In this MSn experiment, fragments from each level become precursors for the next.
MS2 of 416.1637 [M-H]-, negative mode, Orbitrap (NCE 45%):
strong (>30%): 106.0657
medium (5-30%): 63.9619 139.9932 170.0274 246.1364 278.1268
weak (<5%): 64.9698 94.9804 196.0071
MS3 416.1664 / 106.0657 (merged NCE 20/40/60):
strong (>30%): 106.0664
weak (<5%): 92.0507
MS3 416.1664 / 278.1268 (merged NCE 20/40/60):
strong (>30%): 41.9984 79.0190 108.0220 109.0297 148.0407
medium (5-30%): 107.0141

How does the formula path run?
C21H26N3O4S-, minus C14H18N2O4S gives C7H8N-
Deduce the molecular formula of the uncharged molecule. C21H27N3O4S. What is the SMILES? C1COC(C)CN1CCNC(=O)c1cccc(S(=O)(=O)N(C)c2ccccc2)c1.
